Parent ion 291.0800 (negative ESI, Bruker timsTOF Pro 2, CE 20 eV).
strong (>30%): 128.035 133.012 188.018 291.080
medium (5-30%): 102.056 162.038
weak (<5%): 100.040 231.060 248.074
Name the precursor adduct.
[M-H]-
Annotate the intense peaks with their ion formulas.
188.018 C10H6NOS-; 162.038 C9H8NS-; 133.012 C8H5S-; 128.035 C5H6NO3-; 102.056 C4H8NO2-
What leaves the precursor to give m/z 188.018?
C4H9NO2
Candidate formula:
C14H16N2O3S
Degrees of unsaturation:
8
Functional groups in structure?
alcohol, urea, benzene ring, thiophene
What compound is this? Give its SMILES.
O=C(NCc1cc2ccccc2s1)NC1COCC1O
